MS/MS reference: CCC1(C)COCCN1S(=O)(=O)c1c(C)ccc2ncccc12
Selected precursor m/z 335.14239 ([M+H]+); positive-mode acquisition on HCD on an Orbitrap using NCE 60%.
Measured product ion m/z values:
m/e: 41.03854 44.04942 69.06971 115.05416 129.05719 130.06509 141.05737 142.06517 143.07292 144.08077 156.08069 157.07567 157.08865 158.06001 158.09694 160.07564 177.02460 185.10745 188.01660 206.02740
Height: 0.02 0.03 0.05 0.03 0.07 0.07 0.02 0.34 1.00 0.14 0.05 0.04 0.16 0.87 0.02 0.03 0.03 0.10 0.03 0.08
label: [C3H5+] [C2H6N+] [C5H9+] - [C9H7N+] [C9H8N+] - [C10H8N+] [C10H9N+] [C10H10N+] - - - - - - [C9H7NOS+] - [C10H6NOS+] [C10H8NO2S+]
